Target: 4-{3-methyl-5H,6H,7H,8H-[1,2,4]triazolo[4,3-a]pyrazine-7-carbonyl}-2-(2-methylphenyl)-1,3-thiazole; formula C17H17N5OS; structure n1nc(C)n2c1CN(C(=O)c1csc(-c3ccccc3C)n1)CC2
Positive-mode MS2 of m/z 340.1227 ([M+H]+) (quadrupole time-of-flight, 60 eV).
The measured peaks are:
(116.0517,34),
(130.0661,46),
(134.0191,31),
(140.0505,48),
(147.0273,100),
(173.0303,30) <C10H7NS+>,
(174.0383,99) <C10H8NS+>,
(202.0332,54) <C11H8NOS+>
